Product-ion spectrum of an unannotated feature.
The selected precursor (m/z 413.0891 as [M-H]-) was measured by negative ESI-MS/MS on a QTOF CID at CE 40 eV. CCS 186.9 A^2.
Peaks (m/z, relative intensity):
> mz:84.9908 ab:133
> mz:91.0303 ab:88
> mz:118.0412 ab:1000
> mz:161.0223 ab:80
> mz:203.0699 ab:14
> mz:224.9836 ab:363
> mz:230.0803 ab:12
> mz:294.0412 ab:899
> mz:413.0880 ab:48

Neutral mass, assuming [M-H]-: 413.0891 + 1.0073 = 414.0964 Da.
Formula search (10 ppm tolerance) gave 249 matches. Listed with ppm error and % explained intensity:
C14H15F5N4O5 +0.3 ppm, 100%
C16H19ClF4N2O4 -1.4 ppm, 100%
C17H17F3N4O3S -2.3 ppm, 100%
Candidates C17H17F3N4O3S and C14H15F5N4O5 explain the spectrum equally; C17H17F3N4O3S is correct (-2.3 ppm, RDBE 10).
Fragment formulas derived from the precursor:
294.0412 C11H11F3NO3S-, loss of C6H5N3
224.9836 C7H4F3O3S-, loss of C10H12N4
161.0223 C7H4F3O-, loss of C10H12N4O2S
118.0412 C6H4N3-, loss of C11H12F3NO3S
84.9908 CF3O-, loss of C16H16N4O2S
Thus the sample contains N-(1-{[1,2,4]triazolo[4,3-a]pyridin-3-yl}butyl)-4-(trifluoromethoxy)benzene-1-sulfonamide (C17H17F3N4O3S), drawn as CCCC(NS(=O)(=O)c1ccc(OC(F)(F)F)cc1)c1nnc2ccccn12.
